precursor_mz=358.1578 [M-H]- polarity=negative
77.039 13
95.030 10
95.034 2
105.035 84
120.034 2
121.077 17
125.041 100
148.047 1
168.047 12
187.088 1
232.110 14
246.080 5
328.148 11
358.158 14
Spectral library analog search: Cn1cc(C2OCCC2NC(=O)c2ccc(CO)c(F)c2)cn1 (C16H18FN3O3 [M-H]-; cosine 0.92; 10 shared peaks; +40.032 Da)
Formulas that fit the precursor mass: C19H22FN3O3 (+1.5 ppm), C15H26F4NO2P (+3.8 ppm), C15H18FN9O (+9.0 ppm); 66 CHNOPSFCl formulas within 10 ppm
Which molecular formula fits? C19H22FN3O3
Key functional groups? amide, alcohol, benzene ring, pyrazole, aryl fluoride
Assigned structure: O=C(NC1CCOC1c1cnn(CC2CC2)c1)c1ccc(CO)c(F)c1
Exam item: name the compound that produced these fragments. N-[(2R,3S)-2-[1-(cyclopropylmethyl)-1H-pyrazol-4-yl]oxolan-3-yl]-3-fluoro-4-(hydroxymethyl)benzamide
Which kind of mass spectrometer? Bruker timsTOF Pro 2
CE: 40 eV
CCS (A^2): 192.6
